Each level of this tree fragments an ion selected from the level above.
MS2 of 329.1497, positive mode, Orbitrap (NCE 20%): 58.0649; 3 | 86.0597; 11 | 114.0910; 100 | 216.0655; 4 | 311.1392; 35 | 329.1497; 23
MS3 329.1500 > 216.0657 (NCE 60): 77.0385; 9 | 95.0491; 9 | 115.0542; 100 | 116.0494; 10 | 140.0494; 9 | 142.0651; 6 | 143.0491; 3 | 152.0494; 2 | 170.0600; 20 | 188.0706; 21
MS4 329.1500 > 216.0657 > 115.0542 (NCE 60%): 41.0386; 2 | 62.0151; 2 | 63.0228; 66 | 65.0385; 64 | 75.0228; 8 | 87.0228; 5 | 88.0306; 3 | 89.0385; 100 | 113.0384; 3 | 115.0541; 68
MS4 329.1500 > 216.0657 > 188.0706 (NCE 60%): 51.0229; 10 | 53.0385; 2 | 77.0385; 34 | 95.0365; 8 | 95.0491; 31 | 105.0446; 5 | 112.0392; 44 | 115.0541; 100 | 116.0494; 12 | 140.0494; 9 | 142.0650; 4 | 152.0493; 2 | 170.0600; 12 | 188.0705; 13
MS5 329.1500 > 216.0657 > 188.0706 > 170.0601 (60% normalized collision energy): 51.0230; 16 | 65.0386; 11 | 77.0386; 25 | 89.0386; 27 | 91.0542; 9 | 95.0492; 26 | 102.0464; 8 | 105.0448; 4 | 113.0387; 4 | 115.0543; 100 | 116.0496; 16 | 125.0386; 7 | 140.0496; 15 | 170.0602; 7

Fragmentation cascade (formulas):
C18H21N2O4+ -(C6H11NO)-> C12H10NO3+ -(CO)-> C11H10NO2+ -(H2O)-> C11H8NO+
1. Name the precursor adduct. [M+H]+
2. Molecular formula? C18H20N2O4
3. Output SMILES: O=C(c1cc(Oc2ccccc2)ccn1)N1CCOCC1CCO
